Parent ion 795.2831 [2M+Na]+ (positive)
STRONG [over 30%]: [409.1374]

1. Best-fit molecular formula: C20H22N2O6
2. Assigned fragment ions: 409.1374 C20H22N2NaO6+
3. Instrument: Bruker timsTOF Pro 2
4. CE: 60 eV
5. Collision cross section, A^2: 267.1
